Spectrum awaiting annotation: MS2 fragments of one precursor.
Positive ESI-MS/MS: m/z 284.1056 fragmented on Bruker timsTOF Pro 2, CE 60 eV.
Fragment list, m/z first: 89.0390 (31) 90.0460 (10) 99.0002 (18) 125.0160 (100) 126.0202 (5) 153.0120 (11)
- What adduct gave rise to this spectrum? [M+H]+
- What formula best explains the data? C14H18ClNO3
- Structure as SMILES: COC1CC(CO)N(C(=O)c2ccc(Cl)cc2C)C1
